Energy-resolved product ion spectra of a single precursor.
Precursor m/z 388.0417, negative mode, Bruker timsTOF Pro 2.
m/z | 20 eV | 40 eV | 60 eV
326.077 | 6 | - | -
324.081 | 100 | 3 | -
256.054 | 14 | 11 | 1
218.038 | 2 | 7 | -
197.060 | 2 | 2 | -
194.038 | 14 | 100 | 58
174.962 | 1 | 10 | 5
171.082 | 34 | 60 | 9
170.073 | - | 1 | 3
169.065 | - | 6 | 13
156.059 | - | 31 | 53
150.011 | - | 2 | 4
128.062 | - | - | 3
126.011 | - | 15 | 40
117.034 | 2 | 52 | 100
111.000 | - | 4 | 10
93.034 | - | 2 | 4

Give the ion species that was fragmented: [M-H]-. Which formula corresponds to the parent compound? C19H16ClNO4S. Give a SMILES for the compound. O=C(NCc1cc2ccccc2o1)C1(S(=O)(=O)c2ccc(Cl)cc2)CC1.
